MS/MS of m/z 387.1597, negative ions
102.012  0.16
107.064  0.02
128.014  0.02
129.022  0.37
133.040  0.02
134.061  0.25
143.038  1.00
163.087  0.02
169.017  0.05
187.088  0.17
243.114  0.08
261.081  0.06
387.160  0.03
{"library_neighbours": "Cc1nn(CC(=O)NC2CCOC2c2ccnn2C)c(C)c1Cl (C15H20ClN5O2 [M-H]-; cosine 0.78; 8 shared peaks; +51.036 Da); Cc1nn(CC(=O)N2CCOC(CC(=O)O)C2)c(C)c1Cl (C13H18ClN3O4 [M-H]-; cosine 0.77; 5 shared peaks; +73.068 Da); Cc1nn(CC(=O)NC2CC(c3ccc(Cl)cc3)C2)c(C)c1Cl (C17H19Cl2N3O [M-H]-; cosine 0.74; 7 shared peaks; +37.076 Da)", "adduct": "[M-H]-", "formula": "C20H25ClN4O2", "smiles": "Cc1ccc(C(=O)N2CCC(NC(=O)Cn3nc(C)c(Cl)c3C)CC2)cc1", "instrument": "Bruker timsTOF Pro 2", "collision_energy": "40 eV", "ccs": "204.6"}
